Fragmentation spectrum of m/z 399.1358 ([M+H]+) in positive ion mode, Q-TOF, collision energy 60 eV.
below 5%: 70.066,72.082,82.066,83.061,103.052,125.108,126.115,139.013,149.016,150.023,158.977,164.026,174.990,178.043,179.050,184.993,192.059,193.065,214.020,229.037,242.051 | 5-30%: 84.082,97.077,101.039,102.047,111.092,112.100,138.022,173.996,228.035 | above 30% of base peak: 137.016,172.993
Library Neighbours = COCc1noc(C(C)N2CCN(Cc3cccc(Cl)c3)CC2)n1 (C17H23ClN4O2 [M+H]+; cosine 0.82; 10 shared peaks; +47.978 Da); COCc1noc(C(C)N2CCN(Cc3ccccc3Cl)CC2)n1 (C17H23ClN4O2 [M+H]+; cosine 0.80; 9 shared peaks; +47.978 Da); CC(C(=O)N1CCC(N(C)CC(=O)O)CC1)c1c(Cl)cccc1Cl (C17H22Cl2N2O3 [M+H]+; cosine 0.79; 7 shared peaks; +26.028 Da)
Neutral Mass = 398.1276
Formula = C18H24Cl2N4O2
Fragments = 172.993 C8H7Cl2+, 137.016 C8H6Cl+, 102.047 C8H6+, 97.077 C5H9N2+, 84.082 C5H10N+
Groups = methoxy, tertiary amine, benzene ring, piperazine, aryl chloride
Smiles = COCc1noc(C(C)N2CCN(CCc3ccc(Cl)c(Cl)c3)CC2)n1
